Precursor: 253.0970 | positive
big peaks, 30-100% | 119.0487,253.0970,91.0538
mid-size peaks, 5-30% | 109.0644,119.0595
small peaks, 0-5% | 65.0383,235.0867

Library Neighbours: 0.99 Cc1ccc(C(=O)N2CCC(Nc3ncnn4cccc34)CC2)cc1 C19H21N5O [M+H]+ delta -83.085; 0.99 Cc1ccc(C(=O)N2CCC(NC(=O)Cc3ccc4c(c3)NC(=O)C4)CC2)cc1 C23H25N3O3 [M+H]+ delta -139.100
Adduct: [M+H]+
Candidate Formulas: C15H12N2O2 (-0.6 ppm), C10H13ClN6 (+2.8 ppm), C8H12N8S (-3.3 ppm), C9H18Cl2N4 (-4.5 ppm), C10H12F4N2O (+4.6 ppm); 11 CHNOPSFCl formulas within 5 ppm
Formula: C15H12N2O2
Smiles: Cc1ccc(C(=O)Nc2noc3ccccc23)cc1
Name: BAMB-4
Instrument: Orbitrap ID-X
Collision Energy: NCE 15/20/60 merged
